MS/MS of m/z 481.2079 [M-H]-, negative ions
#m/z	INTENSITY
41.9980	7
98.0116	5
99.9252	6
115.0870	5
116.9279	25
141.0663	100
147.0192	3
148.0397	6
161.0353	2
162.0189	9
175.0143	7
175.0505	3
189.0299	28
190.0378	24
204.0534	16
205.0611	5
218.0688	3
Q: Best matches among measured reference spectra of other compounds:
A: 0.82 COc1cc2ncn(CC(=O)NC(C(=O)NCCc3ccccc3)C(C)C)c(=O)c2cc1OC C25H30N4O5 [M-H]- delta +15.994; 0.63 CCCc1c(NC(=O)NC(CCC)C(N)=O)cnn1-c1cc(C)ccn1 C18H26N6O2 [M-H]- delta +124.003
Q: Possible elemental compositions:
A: C20H39ClN4O3S2 (-0.1 ppm), C25H30N4O6 (-2.8 ppm), C18H30ClF3N8O2 (+4.0 ppm), C26H28F2N4O3 (+4.6 ppm); 121 CHNOPSFCl formulas within 5 ppm
Q: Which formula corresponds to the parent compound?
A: C25H30N4O6
Q: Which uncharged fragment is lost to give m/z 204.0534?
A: C15H21N2O3
Q: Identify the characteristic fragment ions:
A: 41.9980 = cyanate
Q: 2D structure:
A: COc1cc2ncn(CC(=O)NC(C(=O)NCCc3ccc(O)cc3)C(C)C)c(=O)c2cc1OC
Q: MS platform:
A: Orbitrap ID-X
Q: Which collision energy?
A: NCE 60
